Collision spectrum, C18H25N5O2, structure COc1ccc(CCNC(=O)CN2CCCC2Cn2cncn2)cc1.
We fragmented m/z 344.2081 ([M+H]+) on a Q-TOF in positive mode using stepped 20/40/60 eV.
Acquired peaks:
(96.0817 49%)  (105.0707 3%)  (112.0767 5%)  (121.0656 3%)  (124.0763 2%)  (135.0810 13%)  (164.1076 2%)  (165.1140 10%)  (245.1653 2%)  (275.1766 100%)  (344.2084 32%)
Collision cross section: 175.2
